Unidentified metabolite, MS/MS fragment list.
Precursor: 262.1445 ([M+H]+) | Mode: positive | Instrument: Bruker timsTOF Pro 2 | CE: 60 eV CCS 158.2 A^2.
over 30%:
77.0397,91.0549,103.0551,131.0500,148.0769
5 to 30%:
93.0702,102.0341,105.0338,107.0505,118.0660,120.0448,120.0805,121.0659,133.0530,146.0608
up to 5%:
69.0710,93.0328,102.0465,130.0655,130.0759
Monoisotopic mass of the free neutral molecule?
261.1365
Formula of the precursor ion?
C15H20NO3+
Annotated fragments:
148.0769 C9H10NO+, 131.0500 C9H7O+, 103.0551 C8H7+
Determine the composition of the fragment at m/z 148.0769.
C9H10NO+
Precursor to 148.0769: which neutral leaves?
C6H10O2
Identify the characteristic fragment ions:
91.0549 = benzyl/tropylium; 77.0397 = phenyl
Molecular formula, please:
C15H19NO3
Index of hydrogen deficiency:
7
Substructure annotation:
carboxylic acid, tertiary amine, benzene ring, prenyl
Assigned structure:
CC(C)=CCN1CCOc2ccccc2C1C(=O)O
